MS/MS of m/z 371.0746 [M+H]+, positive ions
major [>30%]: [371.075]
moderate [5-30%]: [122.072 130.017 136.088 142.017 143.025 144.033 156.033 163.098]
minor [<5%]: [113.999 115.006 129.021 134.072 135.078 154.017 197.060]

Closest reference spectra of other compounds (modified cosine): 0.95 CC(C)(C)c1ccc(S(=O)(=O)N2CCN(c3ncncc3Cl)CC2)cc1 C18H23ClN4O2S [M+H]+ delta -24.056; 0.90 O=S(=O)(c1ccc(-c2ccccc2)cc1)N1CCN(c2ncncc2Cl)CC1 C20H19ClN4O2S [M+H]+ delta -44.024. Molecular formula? C15H16ClFN4O2S. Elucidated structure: Cc1ccc(S(=O)(=O)N2CCN(c3ncncc3Cl)CC2)cc1F. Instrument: Bruker timsTOF Pro 2. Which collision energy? 20/40/60 eV combined. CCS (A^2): 180.1.
